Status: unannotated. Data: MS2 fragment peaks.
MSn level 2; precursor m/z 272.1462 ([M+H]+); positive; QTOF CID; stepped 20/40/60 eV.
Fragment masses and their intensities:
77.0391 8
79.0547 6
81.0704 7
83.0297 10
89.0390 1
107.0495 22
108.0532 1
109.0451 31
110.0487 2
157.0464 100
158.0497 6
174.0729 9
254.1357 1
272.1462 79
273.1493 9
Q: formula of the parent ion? C14H20F2NO2+. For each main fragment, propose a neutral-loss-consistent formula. 157.0464 C8H7F2O+, 109.0451 C7H6F+, 107.0495 C7H7O+. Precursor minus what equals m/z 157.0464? C6H13NO. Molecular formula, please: C14H19F2NO2. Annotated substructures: alcohol, secondary amine, benzene ring. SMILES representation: OCC1CCC(NCc2cccc(OC(F)F)c2)C1.
